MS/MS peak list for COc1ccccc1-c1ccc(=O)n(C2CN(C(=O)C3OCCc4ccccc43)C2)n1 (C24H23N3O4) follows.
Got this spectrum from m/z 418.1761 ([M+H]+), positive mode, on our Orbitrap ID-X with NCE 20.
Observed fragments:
133.0648/100|203.0817/18|216.1021/13|241.0973/4|418.1765/48
